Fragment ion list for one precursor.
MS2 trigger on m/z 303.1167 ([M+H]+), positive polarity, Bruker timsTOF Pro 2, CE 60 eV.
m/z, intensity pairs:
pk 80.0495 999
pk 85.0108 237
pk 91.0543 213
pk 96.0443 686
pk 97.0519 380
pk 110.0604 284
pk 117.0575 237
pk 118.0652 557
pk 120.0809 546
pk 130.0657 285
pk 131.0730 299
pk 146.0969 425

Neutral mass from [M+H]+: 303.1167 - 1.0073 = 302.1094 Da.
Within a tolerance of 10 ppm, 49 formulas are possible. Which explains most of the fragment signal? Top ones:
C7H20FN6O2PS +1.4 ppm, 96%
C16H18N2O2S +1.7 ppm, 100%
C13H19FN2O3S -2.0 ppm, 100%
C11H13F3N6O -2.9 ppm, 95%
C9H15FN8OS +6.8 ppm, 100%
Fragment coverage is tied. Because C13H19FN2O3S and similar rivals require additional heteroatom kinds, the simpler C16H18N2O2S is chosen (+1.7 ppm; RDBE 9).
Working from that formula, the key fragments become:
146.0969 C10H12N+, loss of C6H7NO2S
131.0730 C9H9N+, loss of C7H10NO2S
130.0657 C9H8N+, loss of C7H11NO2S
120.0809 C8H10N+, loss of C8H9NO2S
118.0652 C8H8N+, loss of C8H11NO2S
117.0575 C8H7N+, loss of C8H12NO2S
97.0519 C5H7NO+, loss of C11H12NOS
96.0443 C5H6NO+, loss of C11H13NOS
80.0495 C5H6N+, loss of C11H13NO2S
Observed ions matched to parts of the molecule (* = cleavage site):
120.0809 *N1CCc2ccccc21
118.0652 *N1CCc2ccccc21
117.0575 *N1CCc2ccccc21
97.0519 *Cc1cc(C)on1
Compound: o1nc(CSC(C)C(=O)N2CCc3ccccc32)cc1C; Formula: C16H18N2O2S
